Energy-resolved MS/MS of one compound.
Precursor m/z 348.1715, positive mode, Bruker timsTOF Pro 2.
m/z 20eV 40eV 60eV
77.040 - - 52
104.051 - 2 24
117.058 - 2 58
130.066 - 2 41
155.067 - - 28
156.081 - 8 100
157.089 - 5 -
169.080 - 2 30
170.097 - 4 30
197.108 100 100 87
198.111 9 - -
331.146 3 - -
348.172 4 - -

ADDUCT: [M+H]+
FRAGMENTS: 197.108 C13H13N2+; 130.066 C9H8N+; 117.058 C8H7N+; 104.051 C7H6N+; 77.040 C6H5+
FORMULA: C21H21N3O2
SMILES: NC(=O)Cc1ccccc1OCc1nn(-c2ccccc2)c2c1CCC2
